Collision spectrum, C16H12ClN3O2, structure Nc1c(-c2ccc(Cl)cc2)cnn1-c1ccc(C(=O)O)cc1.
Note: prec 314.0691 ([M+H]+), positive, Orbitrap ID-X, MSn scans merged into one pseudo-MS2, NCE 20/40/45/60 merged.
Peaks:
#M/Z|INTENSITY [%]|label
65.039|15.3|
163.050|26.4|
180.081|13.7|
205.076|10.3|
206.084|13.2|
207.092|16.0|
208.099|28.2|
251.081|10.2|
252.089|79.6|
278.092|25.7|C16H12N3O2+
287.058|13.0|
314.069|100.0|C16H13ClN3O2+
